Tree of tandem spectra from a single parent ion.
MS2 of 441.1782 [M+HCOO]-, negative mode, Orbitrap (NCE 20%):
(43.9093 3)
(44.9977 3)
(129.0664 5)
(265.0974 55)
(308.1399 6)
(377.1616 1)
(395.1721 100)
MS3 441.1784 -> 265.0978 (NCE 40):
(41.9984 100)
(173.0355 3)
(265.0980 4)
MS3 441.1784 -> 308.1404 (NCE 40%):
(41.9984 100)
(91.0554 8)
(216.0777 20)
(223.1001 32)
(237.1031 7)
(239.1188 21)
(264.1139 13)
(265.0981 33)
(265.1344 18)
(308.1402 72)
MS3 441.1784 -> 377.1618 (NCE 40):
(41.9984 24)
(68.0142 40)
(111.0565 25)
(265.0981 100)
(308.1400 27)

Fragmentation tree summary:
C22H25N4O6- -(C6H12N2O4)-> C16H13N2O2-
C22H25N4O6- -(C4H7NO4)-> C18H18N3O2-
C22H25N4O6- -(CH4O3)-> C21H21N4O3-
FORMULA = C21H24N4O4
SMILES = Cc1ccc(C(=O)Nc2cccc(CNC(=O)N3CCOC(C(N)=O)C3)c2)cc1
